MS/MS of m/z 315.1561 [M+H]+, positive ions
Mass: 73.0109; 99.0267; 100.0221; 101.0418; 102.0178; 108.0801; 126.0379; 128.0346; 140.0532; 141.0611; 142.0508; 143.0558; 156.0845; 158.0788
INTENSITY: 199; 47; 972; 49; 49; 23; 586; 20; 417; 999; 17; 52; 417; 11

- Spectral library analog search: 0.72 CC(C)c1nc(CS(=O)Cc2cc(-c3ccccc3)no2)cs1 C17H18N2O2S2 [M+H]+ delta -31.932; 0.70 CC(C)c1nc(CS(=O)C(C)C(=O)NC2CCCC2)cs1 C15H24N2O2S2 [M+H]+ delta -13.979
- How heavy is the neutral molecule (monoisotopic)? 314.1487
- Possible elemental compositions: C11H23FN2O7 (-0.3 ppm), C15H26N2OS2 (+0.5 ppm), C14H28ClFO2S (+1.8 ppm), C17H24F2OS (-8.8 ppm); 37 CHNOPSFCl formulas within 10 ppm
- So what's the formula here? C15H26N2OS2
- Functional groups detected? alcohol; secondary amine; thioether; thiazole
- Identify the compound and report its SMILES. Cc1nc(C(C)(C)C)sc1C(C)NCC1(O)CCSC1
- Instrument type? Bruker timsTOF Pro 2
- Collision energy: 60 eV
- Collision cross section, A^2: 179.5
